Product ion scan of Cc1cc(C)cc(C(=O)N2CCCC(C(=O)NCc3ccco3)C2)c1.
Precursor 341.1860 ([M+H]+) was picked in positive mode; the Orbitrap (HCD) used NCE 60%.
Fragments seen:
Weak [below 5%]	53.038 [C4H5+] 79.054 [C6H7+] 121.076 [C7H9N2+]
Medium [5-30%]	105.070 [C8H9+] 123.080
Strong [above 30% of base peak]	81.033 [C5H5O+] 133.064 [C9H9O+]
